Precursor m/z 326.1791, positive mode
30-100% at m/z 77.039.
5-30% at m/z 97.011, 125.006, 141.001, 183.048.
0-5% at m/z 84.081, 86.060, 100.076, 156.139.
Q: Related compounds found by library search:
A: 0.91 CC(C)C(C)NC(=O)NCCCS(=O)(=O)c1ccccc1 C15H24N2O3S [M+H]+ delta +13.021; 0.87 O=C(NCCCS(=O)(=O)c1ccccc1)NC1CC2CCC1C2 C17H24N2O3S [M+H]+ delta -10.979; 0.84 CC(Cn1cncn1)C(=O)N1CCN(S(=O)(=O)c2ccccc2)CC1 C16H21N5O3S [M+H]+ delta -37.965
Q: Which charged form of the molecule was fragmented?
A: [M+H]+
Q: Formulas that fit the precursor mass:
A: C17H27NO3S (+2.0 ppm), C15H29F2NS2 (+2.7 ppm), C13H29ClN3O2P (+9.9 ppm); 26 CHNOPSFCl formulas within 10 ppm
Q: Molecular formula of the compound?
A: C17H27NO3S
Q: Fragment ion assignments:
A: 183.048 C9H11O2S+, 141.001 C6H5O2S+, 125.006 C6H5OS+, 97.011 C5H5S+, 86.060 C4H8NO+, 77.039 C6H5+
Q: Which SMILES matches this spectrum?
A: CC(C)(C)C1CN(CCCS(=O)(=O)c2ccccc2)CCO1
Q: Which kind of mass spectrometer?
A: Bruker timsTOF Pro 2
Q: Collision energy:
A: 60 eV
Q: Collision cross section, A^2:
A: 177.9
